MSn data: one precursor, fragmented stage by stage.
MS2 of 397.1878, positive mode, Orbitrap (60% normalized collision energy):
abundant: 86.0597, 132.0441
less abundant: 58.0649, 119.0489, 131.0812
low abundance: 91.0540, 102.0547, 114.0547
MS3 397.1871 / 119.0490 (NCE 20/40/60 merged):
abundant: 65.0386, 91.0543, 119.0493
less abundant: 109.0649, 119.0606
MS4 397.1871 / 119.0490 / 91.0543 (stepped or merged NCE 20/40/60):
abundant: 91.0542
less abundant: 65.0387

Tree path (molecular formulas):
C21H25N4O4+, minus C13H18N4O3 gives C8H7O+, minus CO gives C7H7+
Question: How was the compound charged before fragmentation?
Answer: [M+H]+
Question: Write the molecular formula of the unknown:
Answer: C21H24N4O4
Question: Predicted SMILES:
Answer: Cc1ccc(C(=O)Nc2cccc(CNC(=O)N3CCOC(C(N)=O)C3)c2)cc1
